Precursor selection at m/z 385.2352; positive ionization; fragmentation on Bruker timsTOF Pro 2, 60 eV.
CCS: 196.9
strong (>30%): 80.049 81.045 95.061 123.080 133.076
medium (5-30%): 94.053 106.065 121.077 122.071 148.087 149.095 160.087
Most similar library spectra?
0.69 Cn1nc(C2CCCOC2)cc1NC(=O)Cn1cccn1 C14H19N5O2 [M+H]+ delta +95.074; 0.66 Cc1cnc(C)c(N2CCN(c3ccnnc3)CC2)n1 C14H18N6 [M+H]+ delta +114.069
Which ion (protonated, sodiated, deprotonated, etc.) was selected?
[M+H]+
Molecular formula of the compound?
C20H28N6O2
Elemental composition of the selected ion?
C20H29N6O2+
Output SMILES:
C1CN(C(=O)C2CN(Cc3ncccn3)CC2c2cnn(C)c2)C(C)(C)CO1
